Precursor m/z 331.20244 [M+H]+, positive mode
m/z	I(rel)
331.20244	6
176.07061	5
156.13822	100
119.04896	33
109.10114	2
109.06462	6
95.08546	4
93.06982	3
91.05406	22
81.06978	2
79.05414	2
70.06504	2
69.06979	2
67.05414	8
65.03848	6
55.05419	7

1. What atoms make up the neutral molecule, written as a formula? C19H26N2O3
2. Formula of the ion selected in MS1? C19H27N2O3+
3. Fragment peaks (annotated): 156.13822 C9H18NO+, 119.04896 C8H7O+, 91.05406 C7H7+, 67.05414 C5H7+, 55.05419 C4H7+
4. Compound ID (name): 2-methyl-N-{2-[3-(oxan-4-yl)pyrrolidin-1-yl]-2-oxoethyl}benzamide
5. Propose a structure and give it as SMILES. Cc1ccccc1C(=O)NCC(=O)N1CCC(C2CCOCC2)C1
6. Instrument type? Orbitrap ID-X, MSn scans merged into one pseudo-MS2
7. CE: NCE 15/20/40/60 merged
